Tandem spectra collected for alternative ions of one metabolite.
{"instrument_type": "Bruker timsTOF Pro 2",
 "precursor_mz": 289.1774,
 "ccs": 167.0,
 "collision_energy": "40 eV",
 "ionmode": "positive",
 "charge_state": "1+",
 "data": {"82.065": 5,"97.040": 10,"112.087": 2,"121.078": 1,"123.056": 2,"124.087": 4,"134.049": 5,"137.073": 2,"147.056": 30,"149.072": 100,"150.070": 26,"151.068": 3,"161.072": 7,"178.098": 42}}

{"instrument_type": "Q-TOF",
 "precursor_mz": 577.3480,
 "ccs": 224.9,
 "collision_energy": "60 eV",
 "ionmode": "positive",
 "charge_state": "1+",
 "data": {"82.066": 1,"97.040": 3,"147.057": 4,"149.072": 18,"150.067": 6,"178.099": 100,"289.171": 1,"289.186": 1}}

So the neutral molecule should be 288.1701 from 289.1774 as [M+H]+; 288.1704 from 577.3480 as [2M+H]+.
{"formula": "C14H20N6O", "fragments": "from the [2M+H]+ precursor, 178.099 C9H12N3O+; 150.067 C7H8N3O+; 149.072 C8H9N2O+; 147.057 C8H7N2O+", "smiles": "n1nc(C2CCCN2Cc2nnc(C)n2CC)ccc1O"}
